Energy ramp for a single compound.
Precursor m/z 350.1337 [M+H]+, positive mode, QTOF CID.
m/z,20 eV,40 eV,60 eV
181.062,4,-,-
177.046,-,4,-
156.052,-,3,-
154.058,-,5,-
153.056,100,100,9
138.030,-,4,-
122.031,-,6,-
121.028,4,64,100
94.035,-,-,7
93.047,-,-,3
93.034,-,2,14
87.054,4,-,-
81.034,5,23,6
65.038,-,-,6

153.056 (C8H9O3+) is most intense at low collision energy but is overtaken by 121.028 (C7H5O2+) at high collision energy.
Formula: C16H19N3O6
Smiles: COC(=O)c1cc(CNC(=O)CNC(=O)NCc2ccco2)oc1C
